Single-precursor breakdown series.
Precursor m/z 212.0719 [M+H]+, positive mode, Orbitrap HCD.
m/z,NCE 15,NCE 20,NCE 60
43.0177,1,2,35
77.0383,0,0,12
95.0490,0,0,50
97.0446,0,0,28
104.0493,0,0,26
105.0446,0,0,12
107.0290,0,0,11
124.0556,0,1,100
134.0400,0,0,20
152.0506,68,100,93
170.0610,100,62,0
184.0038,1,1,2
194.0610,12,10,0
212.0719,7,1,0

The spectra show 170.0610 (C8H9FNO2+) as the strongest signal at low energy, with 124.0556 (C7H7FN+) taking its place at high energy.
{"fragments": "194.0610 C10H9FNO2+; 170.0610 C8H9FNO2+; 152.0506 C8H7FNO+; 134.0400 C8H5FN+; 124.0556 C7H7FN+; 107.0290 C7H4F+; 104.0493 C7H6N+; 97.0446 C6H6F+", "formula": "C10H10FNO3", "smiles": "CC(=O)N(C)c1c(F)cccc1C(=O)O"}
